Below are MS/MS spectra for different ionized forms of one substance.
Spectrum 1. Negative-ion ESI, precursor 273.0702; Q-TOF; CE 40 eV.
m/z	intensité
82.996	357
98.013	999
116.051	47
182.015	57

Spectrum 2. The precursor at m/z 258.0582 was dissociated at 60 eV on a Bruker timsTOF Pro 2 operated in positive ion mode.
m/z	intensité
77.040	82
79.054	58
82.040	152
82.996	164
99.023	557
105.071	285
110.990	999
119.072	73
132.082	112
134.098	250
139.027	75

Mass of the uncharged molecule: 274.0775 from 273.0702 as [M-H]-, 274.0775 from 258.0582 as [M+H-NH3]+.
1. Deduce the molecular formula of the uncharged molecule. C14H14N2O2S
2. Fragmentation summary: from the [M+H-NH3]+ precursor, 134.098 C9H12N+, 110.990 C5H3OS+, 105.071 C8H9+, 99.023 C8H3+, 82.996 C4H3S+
3. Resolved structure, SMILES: NC(=O)C(Cc1ccccc1)NC(=O)c1cccs1
